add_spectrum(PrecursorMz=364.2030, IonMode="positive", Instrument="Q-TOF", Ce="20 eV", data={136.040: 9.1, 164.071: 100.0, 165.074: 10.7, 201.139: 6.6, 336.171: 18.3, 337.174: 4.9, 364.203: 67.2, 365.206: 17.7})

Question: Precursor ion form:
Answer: [M+H]+
Question: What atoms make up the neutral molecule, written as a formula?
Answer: C22H25N3O2
Question: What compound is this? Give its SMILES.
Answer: CCOc1nc(C)ccc1C(=O)N1CCC(c2c[nH]c3ccccc23)CC1
